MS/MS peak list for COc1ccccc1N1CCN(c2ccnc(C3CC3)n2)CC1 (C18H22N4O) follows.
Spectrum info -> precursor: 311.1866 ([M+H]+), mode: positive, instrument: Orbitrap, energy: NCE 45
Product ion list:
<5% at m/z 121.0757.
5-30% at m/z 146.0596	162.1022	148.0865	161.0829.
>30% at m/z 136.0865	311.1865.
